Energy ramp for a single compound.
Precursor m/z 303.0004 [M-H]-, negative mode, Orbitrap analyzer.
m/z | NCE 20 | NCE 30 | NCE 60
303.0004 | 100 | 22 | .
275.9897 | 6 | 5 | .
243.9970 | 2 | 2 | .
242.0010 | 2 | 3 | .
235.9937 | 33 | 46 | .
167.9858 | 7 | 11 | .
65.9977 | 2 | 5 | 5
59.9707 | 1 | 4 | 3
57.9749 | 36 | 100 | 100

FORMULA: C12H8N4O2S2
SMILES: c1(=O)[nH]c(=S)[nH]c2c1C(c1cccs1)C(C#N)C(=O)N2
